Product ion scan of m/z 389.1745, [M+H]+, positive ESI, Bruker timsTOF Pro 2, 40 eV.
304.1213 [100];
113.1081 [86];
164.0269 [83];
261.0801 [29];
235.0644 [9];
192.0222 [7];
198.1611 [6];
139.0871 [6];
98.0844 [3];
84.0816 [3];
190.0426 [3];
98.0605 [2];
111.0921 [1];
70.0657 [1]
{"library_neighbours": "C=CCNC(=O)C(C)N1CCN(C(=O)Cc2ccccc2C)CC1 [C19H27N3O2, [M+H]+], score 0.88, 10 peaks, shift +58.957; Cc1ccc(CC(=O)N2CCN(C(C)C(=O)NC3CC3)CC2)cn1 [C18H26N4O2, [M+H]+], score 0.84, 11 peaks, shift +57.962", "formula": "C20H25ClN4O2", "rdbe": "10", "smiles": "CC(C(=O)NC1CC1)N1CCN(C(=O)Cc2c[nH]c3ccc(Cl)cc23)CC1"}
